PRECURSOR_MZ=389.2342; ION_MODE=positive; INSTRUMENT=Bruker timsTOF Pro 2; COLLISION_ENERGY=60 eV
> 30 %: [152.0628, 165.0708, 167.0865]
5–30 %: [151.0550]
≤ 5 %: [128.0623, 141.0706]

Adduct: [M+H]+. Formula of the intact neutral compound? C24H28N4O. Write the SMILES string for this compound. c1ccc(C(c2ccccc2)N2CCN(Cc3nnc(C4CCC4)o3)CC2)cc1.
